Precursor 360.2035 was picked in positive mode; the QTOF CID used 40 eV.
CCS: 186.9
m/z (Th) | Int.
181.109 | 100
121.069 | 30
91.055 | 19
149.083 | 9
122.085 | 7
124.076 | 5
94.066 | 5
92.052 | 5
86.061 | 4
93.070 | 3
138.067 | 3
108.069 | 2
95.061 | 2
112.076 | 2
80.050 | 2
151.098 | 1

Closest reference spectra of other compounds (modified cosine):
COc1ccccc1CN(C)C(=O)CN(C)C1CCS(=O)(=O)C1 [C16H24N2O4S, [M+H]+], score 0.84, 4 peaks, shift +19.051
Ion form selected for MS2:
[M+H]+
Chemical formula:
C18H25N5O3
Can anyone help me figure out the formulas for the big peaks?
181.109 C8H13N4O+; 149.083 C7H9N4+; 91.055 C7H7+
2D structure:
[nH]1cc(C2CN(CC(=O)N(C)Cc3ccccc3OC)CC2OC)nn1
